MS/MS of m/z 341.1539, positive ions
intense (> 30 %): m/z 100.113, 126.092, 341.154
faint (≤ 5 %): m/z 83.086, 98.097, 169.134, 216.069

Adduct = [M+H]+
Formula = C16H24N2O4S
Fragments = 169.134 C9H17N2O+, 126.092 C7H12NO+, 100.113 C6H14N+, 98.097 C6H12N+, 83.086 C6H11+
Groups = sulfone; urea; benzene ring; piperidine
Smiles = CC1CCCCN1C(=O)NCCOc1ccc(S(C)(=O)=O)cc1
Instrument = Bruker timsTOF Pro 2
Collision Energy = 20 eV
Ccs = 189.2
